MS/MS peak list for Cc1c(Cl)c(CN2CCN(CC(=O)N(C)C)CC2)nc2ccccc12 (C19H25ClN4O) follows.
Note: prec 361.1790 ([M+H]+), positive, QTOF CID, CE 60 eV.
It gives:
m/z = 70.0655, 82.0651, 83.0608, 97.0763, 98.0843, 111.0921, 127.0543, 154.0656, 178.0425, 190.0429, 204.0582
Height = 16, 15, 28, 46, 100, 57, 27, 85, 21, 43, 21
annotation = C4H8N+, C5H8N+, C4H7N2+, C5H9N2+, C5H10N2+, C6H11N2+, C10H7+, C11H8N+, C10H9ClN+, C11H9ClN+, C12H11ClN+
